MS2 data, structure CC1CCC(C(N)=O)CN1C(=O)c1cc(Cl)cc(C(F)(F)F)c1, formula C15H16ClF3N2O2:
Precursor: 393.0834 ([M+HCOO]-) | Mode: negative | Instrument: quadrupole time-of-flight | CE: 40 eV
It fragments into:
98.0612 = 999 "C5H8NO-"; 178.9812 = 203; 178.9875 = 967 "C7H3ClF3-"; 221.9933 = 524 "C8H4ClF3NO-"; 226.0485 = 304 "C11H7F3NO-"; 291.0876 = 41 "C13H15ClF3N2-"; 291.0956 = 209 "C15H13F2N2O2-"; 304.0742 = 81; 307.0659 = 241 "C15H13ClFN2O2-"; 347.0777 = 248 "C15H15ClF3N2O2-"
